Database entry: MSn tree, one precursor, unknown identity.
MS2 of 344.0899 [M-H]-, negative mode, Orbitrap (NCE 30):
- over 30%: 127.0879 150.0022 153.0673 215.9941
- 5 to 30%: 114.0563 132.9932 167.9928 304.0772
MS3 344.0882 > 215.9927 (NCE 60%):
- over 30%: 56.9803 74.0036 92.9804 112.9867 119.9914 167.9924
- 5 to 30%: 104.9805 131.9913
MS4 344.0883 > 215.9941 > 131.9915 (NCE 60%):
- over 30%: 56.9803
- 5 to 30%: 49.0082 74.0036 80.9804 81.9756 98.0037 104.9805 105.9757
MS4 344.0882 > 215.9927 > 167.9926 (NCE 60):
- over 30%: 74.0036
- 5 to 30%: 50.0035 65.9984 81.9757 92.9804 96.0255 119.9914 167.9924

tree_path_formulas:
C14H16F2N3O3S- -(C6H12N2O)-> C8H4F2NO2S- -(CH2F2O2)-> C7H2NS-
What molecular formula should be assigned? C14H17F2N3O3S. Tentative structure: CNC(=O)C1CCCN1C(=O)CNC(=O)c1ccsc1C(F)F.
